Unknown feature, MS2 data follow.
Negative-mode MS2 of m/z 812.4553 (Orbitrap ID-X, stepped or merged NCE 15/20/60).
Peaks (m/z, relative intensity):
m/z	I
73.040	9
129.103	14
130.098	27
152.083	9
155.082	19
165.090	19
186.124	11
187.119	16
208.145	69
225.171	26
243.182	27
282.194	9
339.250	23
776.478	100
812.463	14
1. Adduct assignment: [M+Cl]-
2. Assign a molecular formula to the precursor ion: C36H63ClN11O8-
3. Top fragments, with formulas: 776.478 C36H62N11O8-, 243.182 C11H23N4O2-, 208.145 C11H18N3O-, 187.119 C7H15N4O2-, 186.124 C8H16N3O2-, 152.083 C7H10N3O-, 130.098 C5H12N3O-, 129.103 C6H13N2O-
4. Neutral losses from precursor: ClH (hydrogen chloride) to 776.478
5. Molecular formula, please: C36H63N11O8
6. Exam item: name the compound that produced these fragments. 2-furoyl-LIGRLO-amide
7. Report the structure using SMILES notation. C(NC(=O)C(CC(C)C)NC(=O)c1ccco1)(C(=O)NCC(=O)NC(CCCN=C(N)N)C(=O)NC(CC(C)C)C(=O)NC(CCCN)C(N)=O)C(C)CC
